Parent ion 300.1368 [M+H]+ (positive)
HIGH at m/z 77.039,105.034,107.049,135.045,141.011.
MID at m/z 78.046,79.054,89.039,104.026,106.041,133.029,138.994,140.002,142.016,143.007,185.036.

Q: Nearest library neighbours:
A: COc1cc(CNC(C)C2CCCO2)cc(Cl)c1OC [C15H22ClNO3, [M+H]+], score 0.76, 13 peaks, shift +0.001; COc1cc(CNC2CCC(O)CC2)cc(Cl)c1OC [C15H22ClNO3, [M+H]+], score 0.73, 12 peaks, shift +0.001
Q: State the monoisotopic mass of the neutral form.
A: 299.1288
Q: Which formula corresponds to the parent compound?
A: C15H22ClNO3
Q: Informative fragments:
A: 107.049 = hydroxybenzyl; 77.039 = phenyl
Q: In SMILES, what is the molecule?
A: COc1ccc(CNC2CCC(O)CC2)c(Cl)c1OC
Q: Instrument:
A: Bruker timsTOF Pro 2
Q: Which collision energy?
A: 60 eV
Q: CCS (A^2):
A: 172.2
